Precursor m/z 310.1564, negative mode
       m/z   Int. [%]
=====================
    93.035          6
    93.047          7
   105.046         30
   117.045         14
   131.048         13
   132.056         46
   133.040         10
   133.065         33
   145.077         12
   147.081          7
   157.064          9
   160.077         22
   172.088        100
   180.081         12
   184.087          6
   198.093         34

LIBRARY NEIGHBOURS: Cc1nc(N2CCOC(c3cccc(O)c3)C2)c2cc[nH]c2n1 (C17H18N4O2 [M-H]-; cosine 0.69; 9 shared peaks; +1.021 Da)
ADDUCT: [M-H]-
FORMULA: C18H21N3O2
FRAGMENTS: 198.093 C13H12NO-, 172.088 C10H10N3-, 132.056 C7H6N3-
SMILES: COC1CC(c2ncc[nH]2)N(CC2=Cc3ccccc3OC2)C1
INSTRUMENT: Bruker timsTOF Pro 2
COLLISION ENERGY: 40 eV
CCS: 175.4
